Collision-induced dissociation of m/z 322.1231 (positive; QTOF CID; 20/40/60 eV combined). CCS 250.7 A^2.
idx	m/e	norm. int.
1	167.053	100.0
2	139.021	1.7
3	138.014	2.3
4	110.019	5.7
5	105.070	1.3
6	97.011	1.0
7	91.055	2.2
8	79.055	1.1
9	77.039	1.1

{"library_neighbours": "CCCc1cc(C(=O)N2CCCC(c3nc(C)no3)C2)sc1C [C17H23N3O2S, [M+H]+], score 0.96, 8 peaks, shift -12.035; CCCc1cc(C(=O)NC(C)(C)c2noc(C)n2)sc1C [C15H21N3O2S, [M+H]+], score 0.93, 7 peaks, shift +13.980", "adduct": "[M+H]+", "formula": "C15H19N3O3S", "rdbe": "8", "smiles": "CCCc1cc(C(=O)N2CCOCC2c2ncon2)sc1C"}
